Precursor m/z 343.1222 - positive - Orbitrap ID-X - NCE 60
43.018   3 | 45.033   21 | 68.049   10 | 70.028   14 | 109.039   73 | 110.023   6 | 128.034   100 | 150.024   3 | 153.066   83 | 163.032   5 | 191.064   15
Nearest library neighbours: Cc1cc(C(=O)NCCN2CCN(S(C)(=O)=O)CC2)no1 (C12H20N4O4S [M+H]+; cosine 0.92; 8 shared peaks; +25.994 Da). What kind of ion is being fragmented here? [M+H]+. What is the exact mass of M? 342.1150. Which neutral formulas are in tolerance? C17H18N4O2S (-0.4 ppm), C17H15F5N2 (-1.8 ppm), C10H21ClFN6O2P (+3.8 ppm); 36 CHNOPSFCl formulas within 5 ppm. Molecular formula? C17H18N4O2S. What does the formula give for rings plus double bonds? 11. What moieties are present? amide; thiophene; pyrazole. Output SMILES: Cc1cc(C(=O)NCCn2nc(-c3cccs3)cc2C2CC2)no1.
